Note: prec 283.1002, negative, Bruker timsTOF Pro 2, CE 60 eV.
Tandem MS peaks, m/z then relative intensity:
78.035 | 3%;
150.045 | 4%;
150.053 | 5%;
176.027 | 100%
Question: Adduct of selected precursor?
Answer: [M-H]-
Question: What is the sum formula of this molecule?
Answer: C15H13FN4O
Question: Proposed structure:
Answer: CCn1c(NC(=O)c2ccncc2)nc2cc(F)ccc21
